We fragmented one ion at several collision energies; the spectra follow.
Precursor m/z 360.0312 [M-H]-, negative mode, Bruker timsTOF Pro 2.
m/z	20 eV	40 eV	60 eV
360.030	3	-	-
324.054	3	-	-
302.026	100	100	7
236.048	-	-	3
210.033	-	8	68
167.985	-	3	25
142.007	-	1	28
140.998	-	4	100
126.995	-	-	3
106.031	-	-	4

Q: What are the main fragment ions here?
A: 302.026 C12H13ClNO4S-; 210.033 C10H9ClNO2-; 167.985 C7H3ClNO2-; 142.007 C6H5ClNO-
Q: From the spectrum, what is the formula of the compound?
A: C14H16ClNO6S
Q: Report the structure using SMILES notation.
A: O=S1(=O)CCC(CC(=O)Nc2ccc(OCC(=O)O)c(Cl)c2)C1
